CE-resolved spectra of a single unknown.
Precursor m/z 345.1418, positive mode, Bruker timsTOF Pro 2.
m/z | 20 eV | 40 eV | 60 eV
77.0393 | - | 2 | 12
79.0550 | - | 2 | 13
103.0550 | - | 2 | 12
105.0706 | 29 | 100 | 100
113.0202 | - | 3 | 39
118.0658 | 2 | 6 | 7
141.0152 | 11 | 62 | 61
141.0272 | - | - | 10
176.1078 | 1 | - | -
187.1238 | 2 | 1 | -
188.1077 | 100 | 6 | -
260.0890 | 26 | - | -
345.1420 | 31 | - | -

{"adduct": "[M+H]+", "formula": "C19H18F2N2O2", "smiles": "O=C(NCc1ccccc1CN1CCCC1=O)c1cccc(F)c1F"}
